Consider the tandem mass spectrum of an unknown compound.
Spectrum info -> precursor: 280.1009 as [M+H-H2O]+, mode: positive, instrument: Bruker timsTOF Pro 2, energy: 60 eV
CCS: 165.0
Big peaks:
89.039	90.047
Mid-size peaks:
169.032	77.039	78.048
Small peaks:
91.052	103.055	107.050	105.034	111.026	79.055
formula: C14H19NO4S
smiles: CC(O)(C(=O)NCc1cccc(S(C)(=O)=O)c1)C1CC1
